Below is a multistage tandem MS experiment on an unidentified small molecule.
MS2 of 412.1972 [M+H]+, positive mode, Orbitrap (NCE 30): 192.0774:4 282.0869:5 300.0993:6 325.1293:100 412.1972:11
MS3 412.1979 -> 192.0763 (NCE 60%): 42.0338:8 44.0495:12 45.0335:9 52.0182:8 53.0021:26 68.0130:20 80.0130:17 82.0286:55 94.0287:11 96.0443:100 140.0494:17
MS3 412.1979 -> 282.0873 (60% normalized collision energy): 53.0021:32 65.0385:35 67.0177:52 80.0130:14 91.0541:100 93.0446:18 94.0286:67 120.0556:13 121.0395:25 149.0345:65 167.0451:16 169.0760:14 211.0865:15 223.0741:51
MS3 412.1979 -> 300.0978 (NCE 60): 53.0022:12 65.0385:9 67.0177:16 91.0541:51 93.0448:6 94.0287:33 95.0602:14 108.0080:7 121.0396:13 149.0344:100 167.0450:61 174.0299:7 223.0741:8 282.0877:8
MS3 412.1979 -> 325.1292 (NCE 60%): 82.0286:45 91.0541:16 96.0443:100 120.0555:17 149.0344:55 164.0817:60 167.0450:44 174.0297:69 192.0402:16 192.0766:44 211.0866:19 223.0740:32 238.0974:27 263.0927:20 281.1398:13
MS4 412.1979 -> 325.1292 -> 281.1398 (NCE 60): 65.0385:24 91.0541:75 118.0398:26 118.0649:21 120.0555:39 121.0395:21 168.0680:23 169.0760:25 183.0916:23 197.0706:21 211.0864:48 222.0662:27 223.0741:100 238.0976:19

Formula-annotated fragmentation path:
C21H26N5O4+ -(C6H14N2O)-> C15H12N3O3+
C21H26N5O4+ -(C4H9NO)-> C17H17N4O3+ -(CO2)-> C16H17N4O+
- Determine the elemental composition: C21H25N5O4
- Structure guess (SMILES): Cc1ccc(-n2c(=O)[nH]c3c(C(=O)NCCN4CCOCC4)cn(C)c3c2=O)cc1
